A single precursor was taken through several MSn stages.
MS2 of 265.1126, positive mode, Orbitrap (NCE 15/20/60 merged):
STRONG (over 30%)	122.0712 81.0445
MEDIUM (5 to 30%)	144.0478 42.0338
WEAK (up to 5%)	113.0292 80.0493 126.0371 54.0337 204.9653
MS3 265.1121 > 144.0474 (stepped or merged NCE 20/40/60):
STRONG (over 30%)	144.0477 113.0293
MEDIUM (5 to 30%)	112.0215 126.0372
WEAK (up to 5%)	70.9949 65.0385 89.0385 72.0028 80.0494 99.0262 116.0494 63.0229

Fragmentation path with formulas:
C12H17N4OS+ -(C6H7N3)-> C6H10NOS+
Adduct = [M]+
Formula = C12H17N4OS+
Class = Diazines / Pyrimidines and pyrimidine derivatives
Np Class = Alkaloids / Nicotinic acid alkaloids
Name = thiamine
Smiles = Cc1ncc(C[n+]2csc(CCO)c2C)c(N)n1
